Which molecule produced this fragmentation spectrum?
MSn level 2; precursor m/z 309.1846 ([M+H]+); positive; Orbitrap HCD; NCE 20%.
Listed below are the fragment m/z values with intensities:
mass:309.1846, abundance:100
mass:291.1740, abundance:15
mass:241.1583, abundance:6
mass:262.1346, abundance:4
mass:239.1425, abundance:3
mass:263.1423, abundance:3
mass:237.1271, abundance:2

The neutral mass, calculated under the [M+H]+ assumption, is 309.1846 - 1.0073 = 308.1773 Da.
Considering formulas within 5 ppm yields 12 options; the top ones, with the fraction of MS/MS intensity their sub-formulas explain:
C11H22F2N6O2 +0.3 ppm, 100%
C21H24O2 -1.0 ppm, 100%
C12H26FN4O2P -1.4 ppm, 100%
C13H26ClFN4O -1.9 ppm, 90%
Equal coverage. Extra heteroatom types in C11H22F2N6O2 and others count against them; C21H24O2 stands (-1.0 ppm, RDBE 10).
Product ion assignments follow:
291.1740 C21H23O+, loss of water (H2O)
262.1346 C19H18O+, loss of C2H7O
241.1583 C17H21O+, loss of C4H4O
239.1425 C17H19O+, loss of C4H6O
Suggested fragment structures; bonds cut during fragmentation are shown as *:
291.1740 *C1(C#C)CCC2C3CCC4=CC(=O)CCC4=C3C=CC21CC
262.1346 *C1(C#C)CCC2C3CCC4=CC(=O)CCC4=C3C=CC21*
241.1583 *CC1C2CCC3=CC(=O)CCC3=C2C=CC1(*)CC
239.1425 *CC1C2CCC3=CC(=O)CCC3=C2C=CC1(*)CC
Matched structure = Gestrinone, C21H24O2, C#CC1(O)CCC2C3CCC4=CC(=O)CCC4=C3C=CC21CC
Classification: Lipids and lipid-like molecules > Steroids and steroid derivatives > Estrane steroids
